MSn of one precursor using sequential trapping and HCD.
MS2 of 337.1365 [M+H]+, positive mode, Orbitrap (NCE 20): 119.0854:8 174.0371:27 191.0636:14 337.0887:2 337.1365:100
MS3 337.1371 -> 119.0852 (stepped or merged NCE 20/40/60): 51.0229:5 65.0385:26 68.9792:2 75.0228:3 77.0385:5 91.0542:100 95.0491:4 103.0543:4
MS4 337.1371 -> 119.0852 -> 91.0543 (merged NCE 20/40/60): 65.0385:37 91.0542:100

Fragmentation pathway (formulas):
C20H21N2OS+ -(C11H10N2OS)-> C9H11+ -(C2H4)-> C7H7+
formula: C20H20N2OS
smiles: s1ccc(-c2ncccc2CNC(=O)C(CC)c2ccccc2)c1
